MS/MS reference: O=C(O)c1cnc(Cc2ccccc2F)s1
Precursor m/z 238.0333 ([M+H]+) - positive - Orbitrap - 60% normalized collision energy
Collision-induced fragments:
109.0446 = 1.000 = C7H6F+, 86.0057 = 0.810 = C3H4NS+, 70.0285 = 0.685, 114.0006 = 0.319 = C4H4NOS+, 98.0057 = 0.299 = C4H4NS+, 141.9957 = 0.241 = C5H4NO2S+, 54.0337 = 0.234, 58.9948 = 0.180, 44.9792 = 0.142, 86.9897 = 0.099,
83.9900 = 0.093 = C3H2NS+, 83.0289 = 0.082, 116.0163 = 0.072 = C4H6NOS+, 57.9870 = 0.055, 65.0384 = 0.052
